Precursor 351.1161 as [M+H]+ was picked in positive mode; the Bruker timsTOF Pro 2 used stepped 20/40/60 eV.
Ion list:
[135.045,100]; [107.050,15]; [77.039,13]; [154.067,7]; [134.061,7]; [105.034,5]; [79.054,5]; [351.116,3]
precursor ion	C17H17F2N2O4+
fragments	135.045 C8H7O2+; 134.061 C8H8NO+; 107.050 C7H7O+; 105.034 C7H5O+; 77.039 C6H5+
diagnostic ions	135.045 = methylenedioxybenzyl or methoxybenzoyl, 107.050 = hydroxybenzyl, 77.039 = phenyl
formula	C17H16F2N2O4
smiles	O=C(NCc1ccc2c(c1)OCO2)NCc1ccccc1OC(F)F
